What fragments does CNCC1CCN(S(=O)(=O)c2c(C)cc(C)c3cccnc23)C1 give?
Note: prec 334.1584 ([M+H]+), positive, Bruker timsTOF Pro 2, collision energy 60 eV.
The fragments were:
m/e: 117.0582,128.0629,141.0581,144.0814,154.0659,155.0729,156.0817,172.0768
rel. int.: 25,26,100,25,79,40,94,29
ion: -,-,C10H7N+,C10H10N+,C11H8N+,C11H9N+,C11H10N+,-
